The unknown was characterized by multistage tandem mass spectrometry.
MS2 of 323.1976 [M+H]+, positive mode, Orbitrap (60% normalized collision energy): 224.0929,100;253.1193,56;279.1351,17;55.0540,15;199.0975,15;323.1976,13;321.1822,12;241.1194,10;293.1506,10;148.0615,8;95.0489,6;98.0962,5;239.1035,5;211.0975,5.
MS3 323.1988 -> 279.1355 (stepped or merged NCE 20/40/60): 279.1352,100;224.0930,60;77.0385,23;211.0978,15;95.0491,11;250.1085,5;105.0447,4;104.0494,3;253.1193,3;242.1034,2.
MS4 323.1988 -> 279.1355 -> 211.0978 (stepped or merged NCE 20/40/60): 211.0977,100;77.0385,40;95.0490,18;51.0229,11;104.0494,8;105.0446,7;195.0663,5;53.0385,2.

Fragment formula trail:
C18H23N6+ -(C3H8)-> C15H15N6+ -(C3H4N2)-> C12H11N4+
FORMULA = C18H22N6
SMILES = n1c(N2CCC(C)CC2)nc(Nc2ccccc2)c2cnn(C)c12
